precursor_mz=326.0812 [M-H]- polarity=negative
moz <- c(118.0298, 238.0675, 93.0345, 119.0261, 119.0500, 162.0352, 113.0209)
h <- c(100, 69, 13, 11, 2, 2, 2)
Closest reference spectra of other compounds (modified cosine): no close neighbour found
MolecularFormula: C16H13F4NO2
Main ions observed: 238.0675 C15H9FNO-; 118.0298 C7H4NO-; 93.0345 C6H5O-
Compound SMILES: CC(NC(=O)c1ccccc1OC(F)F)c1ccc(F)cc1F
Compound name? 2-(difluoromethoxy)-N-[(1R)-1-(2,4-difluorophenyl)ethyl]benzamide
Instrument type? Bruker timsTOF Pro 2
Energy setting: 40 eV
CCS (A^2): 176.8
